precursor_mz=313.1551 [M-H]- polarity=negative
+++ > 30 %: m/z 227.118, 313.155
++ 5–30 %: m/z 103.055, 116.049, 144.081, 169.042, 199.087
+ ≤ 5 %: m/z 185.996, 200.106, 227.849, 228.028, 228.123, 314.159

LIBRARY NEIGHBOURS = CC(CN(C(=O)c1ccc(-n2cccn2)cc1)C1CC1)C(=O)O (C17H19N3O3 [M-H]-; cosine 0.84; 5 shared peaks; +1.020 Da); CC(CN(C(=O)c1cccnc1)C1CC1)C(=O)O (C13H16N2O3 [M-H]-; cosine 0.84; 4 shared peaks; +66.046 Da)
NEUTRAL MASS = 314.1630
FORMULA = C18H22N2O3
FRAGMENTS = 227.118 C14H15N2O-, 199.087 C12H11N2O-, 144.081 C10H10N-
RDBE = 9
SMILES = CCn1cc(C(=O)N(CC(C)C(=O)O)C2CC2)c2ccccc21
INSTRUMENT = Bruker timsTOF Pro 2
COLLISION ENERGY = 20/40/60 eV combined
CCS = 186.7
